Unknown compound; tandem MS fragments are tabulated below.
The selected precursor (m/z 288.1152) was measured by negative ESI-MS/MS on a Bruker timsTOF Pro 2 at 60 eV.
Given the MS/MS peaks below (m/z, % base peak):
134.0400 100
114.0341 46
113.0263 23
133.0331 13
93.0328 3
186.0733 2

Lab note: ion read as [M-H]-, so M = 288.1152 + 1.0073 = 289.1225 Da.
Taking C15H16FN3O2 from the 26 candidates at 10 ppm (-0.6 ppm error, RDBE 9).
Major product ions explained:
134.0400 C8H5FN-, loss of C7H10N2O2
133.0331 C8H4FN-, loss of C7H11N2O2
114.0341 C8H4N-, loss of C7H11FN2O2
113.0263 C8H3N-, loss of C7H12FN2O2
Annotation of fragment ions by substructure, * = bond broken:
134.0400 *c1cc2c(F)cccc2[nH]1
133.0331 *c1cc2c(F)cccc2[nH]1
114.0341 *c1cc2c(*)cccc2[nH]1
113.0263 *c1cc2c(*)cccc2[nH]1
The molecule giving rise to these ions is NC(=O)C1CCN(C(=O)c2cc3c(F)cccc3[nH]2)CC1 (C15H16FN3O2).
